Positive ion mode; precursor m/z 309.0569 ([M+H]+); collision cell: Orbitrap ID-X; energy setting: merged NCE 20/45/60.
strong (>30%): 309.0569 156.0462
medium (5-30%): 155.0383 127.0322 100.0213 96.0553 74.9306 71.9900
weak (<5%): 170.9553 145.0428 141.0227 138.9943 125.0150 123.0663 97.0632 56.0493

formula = C13H13ClN4OS
smiles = O=C(CSC1=NNC2=NCCCN21)c1ccc(Cl)cc1
